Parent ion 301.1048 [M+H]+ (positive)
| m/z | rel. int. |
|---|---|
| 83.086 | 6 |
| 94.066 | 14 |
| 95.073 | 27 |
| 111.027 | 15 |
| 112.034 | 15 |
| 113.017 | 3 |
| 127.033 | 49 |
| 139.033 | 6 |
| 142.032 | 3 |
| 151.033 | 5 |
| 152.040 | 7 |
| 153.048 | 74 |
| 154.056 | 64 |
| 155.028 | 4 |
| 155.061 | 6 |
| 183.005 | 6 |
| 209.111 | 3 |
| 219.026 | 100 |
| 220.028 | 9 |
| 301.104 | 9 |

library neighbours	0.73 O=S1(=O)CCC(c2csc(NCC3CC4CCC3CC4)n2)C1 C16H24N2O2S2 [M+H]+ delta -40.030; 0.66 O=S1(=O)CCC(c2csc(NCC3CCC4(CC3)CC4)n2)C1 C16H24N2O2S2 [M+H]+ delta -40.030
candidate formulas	C13H17F5S (+1.4 ppm), C13H20N2O2S2 (+3.0 ppm), C12H16F4O4 (-3.2 ppm), C8H13ClN10O (+4.3 ppm), C10H16N6O3S (-9.8 ppm); 46 CHNOPSFCl formulas within 10 ppm
formula	C13H20N2O2S2
fragments	219.026 C7H11N2O2S2+, 154.056 C7H10N2S+, 153.048 C7H9N2S+, 152.040 C7H8N2S+, 127.033 C5H7N2S+
groups	sulfone, thiazole
smiles	O=S1(=O)CCC(c2csc(NC3CCCCC3)n2)C1
instrument	Bruker timsTOF Pro 2
collision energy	40 eV
ccs	171.2
